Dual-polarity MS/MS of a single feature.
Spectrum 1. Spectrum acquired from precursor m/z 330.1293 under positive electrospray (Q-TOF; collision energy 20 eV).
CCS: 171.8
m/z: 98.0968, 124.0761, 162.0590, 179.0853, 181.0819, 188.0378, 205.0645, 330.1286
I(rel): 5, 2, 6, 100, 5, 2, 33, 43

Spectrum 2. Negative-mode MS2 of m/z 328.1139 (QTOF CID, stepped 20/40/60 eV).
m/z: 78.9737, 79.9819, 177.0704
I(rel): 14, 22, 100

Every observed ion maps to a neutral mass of 329.1220 from 330.1293 as [M+H]+, 329.1212 from 328.1139 as [M-H]-.
Q: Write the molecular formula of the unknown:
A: C14H20FN3O3S
Q: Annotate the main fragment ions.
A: from the [M+H]+ precursor, 205.0645 C7H13N2O3S+, 162.0590 C6H12NO2S+, 98.0968 C6H12N+
Q: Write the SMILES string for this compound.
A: NS(=O)(=O)CC1CCN(C(=O)NCc2cccc(F)c2)CC1
